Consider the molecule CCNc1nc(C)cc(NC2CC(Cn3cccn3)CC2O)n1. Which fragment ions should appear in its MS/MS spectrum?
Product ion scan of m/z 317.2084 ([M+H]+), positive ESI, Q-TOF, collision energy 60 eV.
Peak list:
MEDIUM (5 to 30%): 67.0300 [C3H3N2+]	69.0457 [C3H5N2+]	95.0612 [C5H7N2+]	97.0648 [C6H9O+]	122.0722 [C6H8N3+]	124.0768 [C7H10NO+]	136.0875 [C7H10N3+]	151.0984 [C7H11N4+]	203.1298 [C11H15N4+] | LARGE (over 30%): 77.0396 [C6H5+]	79.0551 [C6H7+]	83.0613 [C4H7N2+]	108.0563 [C5H6N3+]	125.0827 [C5H9N4+]	153.1142 [C7H13N4+]
CCS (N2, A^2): 179.6
